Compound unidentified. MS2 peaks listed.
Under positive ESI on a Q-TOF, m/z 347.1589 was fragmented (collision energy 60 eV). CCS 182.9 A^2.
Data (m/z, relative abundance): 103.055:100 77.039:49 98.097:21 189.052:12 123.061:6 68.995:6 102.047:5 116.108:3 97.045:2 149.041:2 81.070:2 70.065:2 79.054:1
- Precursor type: [M+H]+
- Identify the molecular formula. C16H21F3N2O3
- Translate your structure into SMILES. CC1CN(C(=O)NC(C)c2ccc(OC(F)(F)F)cc2)CC(C)O1
- What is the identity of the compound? 2,6-dimethyl-N-{1-[4-(trifluoromethoxy)phenyl]ethyl}morpholine-4-carboxamide
